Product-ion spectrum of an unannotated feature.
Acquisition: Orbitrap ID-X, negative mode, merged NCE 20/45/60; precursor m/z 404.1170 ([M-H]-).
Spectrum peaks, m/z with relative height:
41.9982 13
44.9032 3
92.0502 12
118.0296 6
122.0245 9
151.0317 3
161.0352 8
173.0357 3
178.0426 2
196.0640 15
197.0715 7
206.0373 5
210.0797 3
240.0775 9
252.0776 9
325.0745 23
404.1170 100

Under [M-H]-, neutral M equals 404.1170 + 1.0073 = 405.1243 Da.
75 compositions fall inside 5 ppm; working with C23H20ClN3O2 (-0.3 ppm; RDBE 15).
Fragment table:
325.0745 C18H14ClN2O2-, loss of C5H5N
252.0776 C14H10N3O2-, loss of C9H9Cl
240.0775 C13H10N3O2-, loss of C10H9Cl
92.0502 C6H6N-, loss of C17H13ClN2O2
41.9982 CNO-, loss of C22H19ClN2O; cyanate
Proposed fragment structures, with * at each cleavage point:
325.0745 *C(=O)Nc1ccc(C(=O)NCC2(c3ccc(Cl)cc3)CC2)cc1
252.0776 *CNC(=O)c1ccc(NC(=O)c2ccncc2)cc1
240.0775 *NC(=O)c1ccc(NC(=O)c2ccncc2)cc1
92.0502 *Nc1ccc(*)cc1
Annotation: O=C(NCC1(c2ccc(Cl)cc2)CC1)c1ccc(NC(=O)c2ccncc2)cc1, C23H20ClN3O2
